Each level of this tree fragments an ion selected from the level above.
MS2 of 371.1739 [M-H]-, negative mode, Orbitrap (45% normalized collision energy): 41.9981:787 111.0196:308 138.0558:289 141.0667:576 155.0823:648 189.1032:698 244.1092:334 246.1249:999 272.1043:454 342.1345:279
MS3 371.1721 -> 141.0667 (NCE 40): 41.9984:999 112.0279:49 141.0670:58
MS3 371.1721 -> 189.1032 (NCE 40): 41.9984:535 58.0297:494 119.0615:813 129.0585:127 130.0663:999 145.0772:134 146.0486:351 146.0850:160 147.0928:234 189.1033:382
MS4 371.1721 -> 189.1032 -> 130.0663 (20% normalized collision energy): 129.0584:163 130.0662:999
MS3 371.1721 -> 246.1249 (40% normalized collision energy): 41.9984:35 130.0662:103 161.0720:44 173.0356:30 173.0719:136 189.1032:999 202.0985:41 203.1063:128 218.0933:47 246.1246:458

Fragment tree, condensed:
C19H23N4O4- -(C13H14N2O2)-> C6H9N2O2-
C19H23N4O4- -(C8H10N2O3)-> C11H13N2O- -(C2H5NO)-> C9H8N-
C19H23N4O4- -(C6H7NO2)-> C13H16N3O2-
{"formula": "C19H24N4O4", "smiles": "CCC1(C)NC(=O)N(CC(=O)Nc2ccc3c(c2)CCCN3C(C)=O)C1=O"}
